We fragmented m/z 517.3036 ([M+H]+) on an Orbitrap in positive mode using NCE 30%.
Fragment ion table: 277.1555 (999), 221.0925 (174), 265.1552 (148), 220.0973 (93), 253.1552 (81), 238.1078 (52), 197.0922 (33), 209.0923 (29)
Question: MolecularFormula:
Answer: C27H40N4O6
Question: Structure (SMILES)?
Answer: CCCCN1C(=O)C(=CC=CC2C(=O)N(CCCC)C(=O)N(CCCC)C2=O)C(=O)N(CCCC)C1=O
Question: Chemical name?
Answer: DiBAC4(3)
